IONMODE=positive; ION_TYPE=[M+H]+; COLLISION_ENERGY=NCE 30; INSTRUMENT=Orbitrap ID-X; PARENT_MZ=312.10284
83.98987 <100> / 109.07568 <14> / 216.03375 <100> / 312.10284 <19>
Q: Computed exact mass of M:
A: 311.0953
Q: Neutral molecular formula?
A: C14H13N7S
Q: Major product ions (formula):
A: 216.03375 C9H6N5S+, 109.07568 C6H9N2+
Q: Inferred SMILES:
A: Cc1cc(C)n(Cc2nnc3sc(-c4ccncc4)nn23)n1
